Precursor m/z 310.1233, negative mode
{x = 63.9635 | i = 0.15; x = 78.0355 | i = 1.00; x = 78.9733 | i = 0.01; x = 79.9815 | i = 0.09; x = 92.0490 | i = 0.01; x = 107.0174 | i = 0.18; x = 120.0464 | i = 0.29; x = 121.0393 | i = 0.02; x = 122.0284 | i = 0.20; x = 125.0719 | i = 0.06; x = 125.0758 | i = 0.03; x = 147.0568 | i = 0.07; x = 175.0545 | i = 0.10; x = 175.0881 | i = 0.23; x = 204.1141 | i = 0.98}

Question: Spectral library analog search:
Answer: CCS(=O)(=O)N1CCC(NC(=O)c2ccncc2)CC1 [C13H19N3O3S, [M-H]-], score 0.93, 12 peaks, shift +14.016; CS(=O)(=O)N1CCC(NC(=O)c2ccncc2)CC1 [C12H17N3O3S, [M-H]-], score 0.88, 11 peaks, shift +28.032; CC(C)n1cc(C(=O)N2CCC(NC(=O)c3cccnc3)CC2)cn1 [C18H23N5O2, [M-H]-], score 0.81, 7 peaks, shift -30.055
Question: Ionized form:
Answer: [M-H]-
Question: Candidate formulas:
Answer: C14H21N3O3S (+0.7 ppm), C14H24ClF2NS (+6.3 ppm), C13H24Cl2FN3 (-8.2 ppm), C10H23ClN5O2P (+9.0 ppm); 34 CHNOPSFCl formulas within 10 ppm
Question: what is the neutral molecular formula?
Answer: C14H21N3O3S
Question: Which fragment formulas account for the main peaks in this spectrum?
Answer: 204.1141 C11H14N3O-; 120.0464 C7H6NO-; 78.0355 C5H4N-
Question: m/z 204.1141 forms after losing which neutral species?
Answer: C3H6O2S
Question: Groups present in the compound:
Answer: amide, sulfonamide, pyridine, piperidine
Question: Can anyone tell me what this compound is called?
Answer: N-[1-(propane-1-sulfonyl)piperidin-4-yl]pyridine-4-carboxamide
Question: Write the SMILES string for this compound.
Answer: CCCS(=O)(=O)N1CCC(NC(=O)c2ccncc2)CC1
Question: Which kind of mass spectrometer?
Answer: Bruker timsTOF Pro 2
Question: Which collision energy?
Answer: 40 eV
Question: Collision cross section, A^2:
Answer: 175.1
